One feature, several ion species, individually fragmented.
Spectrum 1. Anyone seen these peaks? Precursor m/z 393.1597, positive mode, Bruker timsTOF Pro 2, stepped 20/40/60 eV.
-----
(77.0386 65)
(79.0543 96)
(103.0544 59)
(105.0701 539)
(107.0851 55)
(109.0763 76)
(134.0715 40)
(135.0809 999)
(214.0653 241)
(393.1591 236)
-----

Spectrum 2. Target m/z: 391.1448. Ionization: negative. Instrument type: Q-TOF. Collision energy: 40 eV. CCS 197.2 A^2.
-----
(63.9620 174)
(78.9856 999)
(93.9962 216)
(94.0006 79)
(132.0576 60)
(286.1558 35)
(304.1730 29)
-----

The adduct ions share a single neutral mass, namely 392.1524 from 393.1597 as [M+H]+; 392.1521 from 391.1448 as [M-H]-.
FORMULA	C18H24N4O4S
FRAGMENTS	from the [M-H]- precursor, 286.1558 C16H20N3O2-; 132.0576 C7H6N3-; 93.9962 CH4NO2S-; 78.9856 CH3O2S-; 63.9620 O2S-
SMILES	COc1ccc(C)cc1CNC(=O)C1c2cnn(C)c2CCN1S(C)(=O)=O
